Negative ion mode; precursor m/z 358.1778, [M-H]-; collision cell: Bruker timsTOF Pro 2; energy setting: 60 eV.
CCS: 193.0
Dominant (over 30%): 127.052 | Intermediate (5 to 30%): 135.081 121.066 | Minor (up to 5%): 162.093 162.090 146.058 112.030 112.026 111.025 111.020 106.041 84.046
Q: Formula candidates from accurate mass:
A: C19H25N3O4 (+1.6 ppm), C12H22F5N7 (-1.7 ppm), C16H32ClF2NOS (-2.9 ppm), C11H29N5O6S (+3.4 ppm), C14H25F4N3O3 (+5.2 ppm); 50 CHNOPSFCl formulas within 10 ppm
Q: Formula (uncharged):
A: C19H25N3O4
Q: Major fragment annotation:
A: 135.081 C9H11O-, 127.052 C5H7N2O2-, 121.066 C8H9O-
Q: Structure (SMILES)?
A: Cc1ccc2c(c1C)OCC2NC(=O)CCCN1C(=O)NC(C)(C)C1=O
